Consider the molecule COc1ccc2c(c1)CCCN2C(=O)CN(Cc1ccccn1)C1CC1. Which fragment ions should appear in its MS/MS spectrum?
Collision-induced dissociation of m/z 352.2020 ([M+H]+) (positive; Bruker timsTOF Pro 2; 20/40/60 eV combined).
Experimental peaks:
#,mz,INTENSITY,label
1,161.1083,1000,C10H13N2+
2,92.0501,333,C6H6N+
3,352.2028,286,C21H26N3O2+
4,202.0871,80,C12H12NO2+
5,132.0798,65,C9H10N+
6,119.0621,63,C7H7N2+
7,189.1031,61,C11H13N2O+
8,134.0972,51,C9H12N+
9,120.0814,51,C8H10N+
10,117.0585,39,C8H7N+
11,133.0784,37,C8H9N2+
12,148.0765,32,C9H10NO+
